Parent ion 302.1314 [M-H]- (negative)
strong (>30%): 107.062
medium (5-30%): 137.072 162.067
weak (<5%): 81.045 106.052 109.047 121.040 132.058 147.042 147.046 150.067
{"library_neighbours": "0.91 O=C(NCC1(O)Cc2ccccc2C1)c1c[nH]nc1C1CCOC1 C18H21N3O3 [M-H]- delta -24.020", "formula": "C16H18FN3O2", "smiles": "O=C(NCCc1cccc(F)c1)c1c[nH]nc1C1CCOC1", "name": "N-[2-(3-fluorophenyl)ethyl]-3-(oxolan-3-yl)-1H-pyrazole-4-carboxamide", "instrument": "Bruker timsTOF Pro 2", "collision_energy": "60 eV", "ccs": "177.6"}
